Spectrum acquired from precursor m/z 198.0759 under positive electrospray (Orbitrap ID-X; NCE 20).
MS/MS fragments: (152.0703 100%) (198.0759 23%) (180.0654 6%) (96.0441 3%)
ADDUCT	[M+H]+
FORMULA	C9H11NO4
FRAGMENTS	180.0654 C9H10NO3+; 152.0703 C8H10NO2+
RDBE	5
SMILES	c1cccn(CC(C)(O)C(=O)O)c1=O
